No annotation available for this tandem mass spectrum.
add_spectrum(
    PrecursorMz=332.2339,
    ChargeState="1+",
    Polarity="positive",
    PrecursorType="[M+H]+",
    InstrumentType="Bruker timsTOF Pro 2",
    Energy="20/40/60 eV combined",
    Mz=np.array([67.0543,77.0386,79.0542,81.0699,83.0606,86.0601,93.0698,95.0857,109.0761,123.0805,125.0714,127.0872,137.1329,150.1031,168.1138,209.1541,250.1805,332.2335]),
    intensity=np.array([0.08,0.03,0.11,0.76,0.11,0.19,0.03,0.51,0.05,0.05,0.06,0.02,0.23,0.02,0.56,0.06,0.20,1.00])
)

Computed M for [M+H]+: 332.2339 - 1.0073 = 331.2266
Taking C19H29N3O2 from the 13 candidates at 10 ppm (+2.0 ppm error, RDBE 7).
My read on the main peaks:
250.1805 C15H24NO2+, loss of C4H6N2
168.1138 C8H14N3O+, loss of C11H16O
137.1329 C10H17+, loss of C9H13N3O2
95.0857 C7H11+, loss of C12H19N3O2
81.0699 C6H9+, loss of C13H21N3O2
The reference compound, Cn1cc(C2CN(C(=O)C3CCC4CCCCC4C3)CCO2)cn1, has the formula C19H29N3O2.
